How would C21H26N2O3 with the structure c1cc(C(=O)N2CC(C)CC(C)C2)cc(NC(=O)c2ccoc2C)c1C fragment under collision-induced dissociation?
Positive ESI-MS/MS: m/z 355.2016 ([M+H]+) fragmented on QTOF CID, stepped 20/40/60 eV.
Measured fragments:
-----
109.0291(49) (C6H5O2+)
158.0972(6) (C11H12N+)
186.0921(5) (C12H12NO+)
196.0766(3) (C13H10NO+)
242.0821(71) (C14H12NO3+)
355.2031(100) (C21H27N2O3+)
-----
CCS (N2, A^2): 189.4
